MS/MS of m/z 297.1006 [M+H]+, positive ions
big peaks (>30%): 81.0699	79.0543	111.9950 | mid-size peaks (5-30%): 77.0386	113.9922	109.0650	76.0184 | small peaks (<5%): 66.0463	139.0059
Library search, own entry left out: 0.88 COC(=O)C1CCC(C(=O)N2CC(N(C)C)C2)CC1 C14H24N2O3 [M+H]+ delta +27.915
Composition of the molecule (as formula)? C14H17ClN2O3
Give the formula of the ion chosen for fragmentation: C14H18ClN2O3+
Compute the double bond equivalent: 7
Report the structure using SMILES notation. COC(=O)C1CCCCC1NC(=O)c1ccc(Cl)cn1
Which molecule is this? methyl 2-(5-chloropyridine-2-amido)cyclohexane-1-carboxylate
Instrument: Bruker timsTOF Pro 2
CE: 60 eV
Collision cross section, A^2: 165.3
